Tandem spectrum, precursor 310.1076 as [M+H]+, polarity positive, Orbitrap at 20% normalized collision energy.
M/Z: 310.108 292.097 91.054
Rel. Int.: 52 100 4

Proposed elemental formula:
C18H15NO4
Which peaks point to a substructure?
91.054 = benzyl/tropylium
Contained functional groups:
carboxylic acid; aniline nitrogen; benzene ring
2D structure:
CN(Cc1ccccc1)c1ccc2cc(C(=O)O)c(=O)oc2c1
What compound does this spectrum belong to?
7ACC2
